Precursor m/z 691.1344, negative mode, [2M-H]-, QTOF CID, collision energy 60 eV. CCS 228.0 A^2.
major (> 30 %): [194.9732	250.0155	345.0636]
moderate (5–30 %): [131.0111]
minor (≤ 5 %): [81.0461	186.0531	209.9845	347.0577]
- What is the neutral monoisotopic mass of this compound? 346.0711
- Molecular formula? C13H13F3N4O2S
- Fragment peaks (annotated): 194.9732 C6H2F3O2S-; 131.0111 C6H2F3-
- Functional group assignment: sulfonamide, benzene ring, aryl fluoride
- Annotated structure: Cc1nnc(CNS(=O)(=O)c2cc(F)c(F)c(F)c2)n1C1CC1
